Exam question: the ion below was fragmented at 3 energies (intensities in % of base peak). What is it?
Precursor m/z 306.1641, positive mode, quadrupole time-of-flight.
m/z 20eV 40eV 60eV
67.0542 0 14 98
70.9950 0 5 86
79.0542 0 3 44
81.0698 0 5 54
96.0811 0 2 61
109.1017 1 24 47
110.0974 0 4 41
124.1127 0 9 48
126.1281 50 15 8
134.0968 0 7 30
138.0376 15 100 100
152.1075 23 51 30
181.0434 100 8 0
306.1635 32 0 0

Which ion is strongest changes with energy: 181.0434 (C8H9N2OS+) at the low end, 138.0376 (C7H8NS+) at the high end.
Precursor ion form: [M+H]+. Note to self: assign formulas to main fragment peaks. 181.0434 C8H9N2OS+, 152.1075 C9H14NO+, 138.0376 C7H8NS+, 134.0968 C9H12N+, 126.1281 C8H16N+, 124.1127 C8H14N+, 110.0974 C7H12N+, 109.1017 C8H13+. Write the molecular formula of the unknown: C16H23N3OS. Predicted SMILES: O=C(NCc1csc(C2CC2)n1)N1CCCC2CCCC21.
